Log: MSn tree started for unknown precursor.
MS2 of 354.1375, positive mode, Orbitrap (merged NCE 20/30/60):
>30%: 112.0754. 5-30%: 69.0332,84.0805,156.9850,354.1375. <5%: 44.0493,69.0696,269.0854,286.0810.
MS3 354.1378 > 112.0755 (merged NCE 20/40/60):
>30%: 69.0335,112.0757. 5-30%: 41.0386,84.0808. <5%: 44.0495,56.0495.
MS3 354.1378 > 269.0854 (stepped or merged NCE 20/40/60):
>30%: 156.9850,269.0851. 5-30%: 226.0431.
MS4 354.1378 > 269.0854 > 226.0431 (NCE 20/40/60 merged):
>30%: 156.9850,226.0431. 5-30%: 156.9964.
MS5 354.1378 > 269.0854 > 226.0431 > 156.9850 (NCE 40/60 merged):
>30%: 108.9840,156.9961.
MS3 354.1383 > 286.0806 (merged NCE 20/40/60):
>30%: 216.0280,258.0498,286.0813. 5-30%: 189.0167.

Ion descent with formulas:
C17H22ClFN3O2+ -(C11H12ClFN2O)-> C6H10NO+
C17H22ClFN3O2+ -(C4H7NO)-> C13H15ClFN2O+ -(C2H5N)-> C11H10ClFNO+ -(C4H7N)-> C7H3ClFO+
ADDUCT: [M+H]+
FORMULA: C17H21ClFN3O2
SMILES: O=C1CCCN1CCN1CCN(C(=O)c2ccc(Cl)cc2F)CC1
